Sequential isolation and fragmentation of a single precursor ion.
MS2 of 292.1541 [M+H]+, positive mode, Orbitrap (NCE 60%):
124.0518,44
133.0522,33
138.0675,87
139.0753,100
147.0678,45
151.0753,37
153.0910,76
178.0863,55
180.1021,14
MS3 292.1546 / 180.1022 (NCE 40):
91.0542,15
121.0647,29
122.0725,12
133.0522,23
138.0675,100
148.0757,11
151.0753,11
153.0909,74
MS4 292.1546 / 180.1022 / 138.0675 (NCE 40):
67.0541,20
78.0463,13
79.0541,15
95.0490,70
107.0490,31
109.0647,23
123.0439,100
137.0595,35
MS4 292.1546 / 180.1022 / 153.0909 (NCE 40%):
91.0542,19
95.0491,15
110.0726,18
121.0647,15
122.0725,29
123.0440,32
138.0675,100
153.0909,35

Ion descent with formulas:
C16H22NO4+, minus C6H8O2 gives C10H14NO2+, minus C2H4N gives C8H10O2+
C16H22NO4+, minus C6H8O2 gives C10H14NO2+, minus CHN gives C9H13O2+
{"formula": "C16H21NO4", "smiles": "COc1cc(OC)cc(C(C(=O)O)N2CC=C(C)CC2)c1"}
